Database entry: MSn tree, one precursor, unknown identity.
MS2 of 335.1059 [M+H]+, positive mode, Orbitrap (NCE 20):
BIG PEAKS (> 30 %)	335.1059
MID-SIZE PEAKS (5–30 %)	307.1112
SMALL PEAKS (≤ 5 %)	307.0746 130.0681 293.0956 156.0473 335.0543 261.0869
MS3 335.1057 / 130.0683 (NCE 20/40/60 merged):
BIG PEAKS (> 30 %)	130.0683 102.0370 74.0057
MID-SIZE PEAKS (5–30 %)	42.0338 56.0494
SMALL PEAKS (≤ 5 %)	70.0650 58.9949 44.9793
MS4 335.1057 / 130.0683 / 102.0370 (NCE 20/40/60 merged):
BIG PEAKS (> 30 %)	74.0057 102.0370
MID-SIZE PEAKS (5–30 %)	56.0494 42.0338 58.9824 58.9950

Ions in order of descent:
C16H19N2O4S+, minus C10H7NO4 gives C6H12NS+, minus C2H4 gives C4H8NS+
FORMULA	C16H18N2O4S
SMILES	COC(=O)c1ccc(N2C(=O)CC(N3CCSCC3)C2=O)cc1
NAME	methyl 4-(2,5-dioxo-3-thiomorpholin-4-ylpyrrolidin-1-yl)benzoate
